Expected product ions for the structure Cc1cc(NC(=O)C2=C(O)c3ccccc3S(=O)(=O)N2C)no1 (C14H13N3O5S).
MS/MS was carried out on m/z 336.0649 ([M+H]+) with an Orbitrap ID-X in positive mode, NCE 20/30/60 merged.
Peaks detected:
44.0493   84 C2H6N+
69.9920   26
72.0440   45 C3H6NO+
97.0103   24 C5H5S+
99.0549   1000 C4H7N2O+
105.0331   24
109.0103   22
125.0342   147 C5H5N2O2+
153.0001   42 C7H5O2S+
164.0163   22 C8H6NOS+
168.9952   47
197.9741   40
210.0219   168 C9H8NO3S+
336.0658   33 C14H14N3O5S+
